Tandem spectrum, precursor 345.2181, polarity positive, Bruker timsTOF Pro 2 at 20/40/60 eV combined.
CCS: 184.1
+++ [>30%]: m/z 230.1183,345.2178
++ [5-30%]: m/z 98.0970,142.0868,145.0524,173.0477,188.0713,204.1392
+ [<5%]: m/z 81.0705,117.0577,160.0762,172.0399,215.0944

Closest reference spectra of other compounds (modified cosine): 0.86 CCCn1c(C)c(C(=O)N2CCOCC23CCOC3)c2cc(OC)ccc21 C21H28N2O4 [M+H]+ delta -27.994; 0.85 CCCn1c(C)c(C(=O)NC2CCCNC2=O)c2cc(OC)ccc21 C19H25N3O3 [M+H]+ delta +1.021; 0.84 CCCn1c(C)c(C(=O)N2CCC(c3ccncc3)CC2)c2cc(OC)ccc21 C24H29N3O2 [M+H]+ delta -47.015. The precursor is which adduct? [M+H]+. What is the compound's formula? C20H28N2O3. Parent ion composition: C20H29N2O3+. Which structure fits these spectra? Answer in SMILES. CCCn1c(C)c(C(=O)N2CCC(C)C(O)C2)c2cc(OC)ccc21.
